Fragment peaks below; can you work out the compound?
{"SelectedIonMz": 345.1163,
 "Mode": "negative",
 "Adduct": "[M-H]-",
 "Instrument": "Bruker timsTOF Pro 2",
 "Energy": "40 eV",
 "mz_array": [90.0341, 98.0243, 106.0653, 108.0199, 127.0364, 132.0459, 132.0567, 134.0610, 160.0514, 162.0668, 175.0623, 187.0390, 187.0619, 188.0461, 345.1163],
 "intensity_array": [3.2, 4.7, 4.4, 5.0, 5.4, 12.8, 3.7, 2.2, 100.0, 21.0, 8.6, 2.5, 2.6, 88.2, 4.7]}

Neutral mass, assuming [M-H]-: 345.1163 + 1.0073 = 346.1236 Da.
For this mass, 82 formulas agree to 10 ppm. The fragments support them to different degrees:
C17H16F2N4O2 -1.6 ppm, 100%
C10H13F3N10O +2.9 ppm, 100%
C12H14N10O3 -4.2 ppm, 100%
Both C17H16F2N4O2 and C12H14N10O3 annotate the same product ions, yet the formula is C17H16F2N4O2 (-1.6 ppm, RDBE 11).
Key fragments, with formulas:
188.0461 C9H6N3O2-, loss of C8H9F2N
175.0623 C8H7N4O-, loss of C9H8F2O
162.0668 C8H8N3O-, loss of C9H7F2NO
160.0514 C8H6N3O-, loss of C9H9F2NO
132.0567 C7H6N3-, loss of C10H9F2NO2
127.0364 C7H5F2-, loss of C10H10N4O2
Best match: Cc1[nH]c2ccnn2c(=O)c1CC(=O)NCCc1cc(F)cc(F)c1 [C17H16F2N4O2]
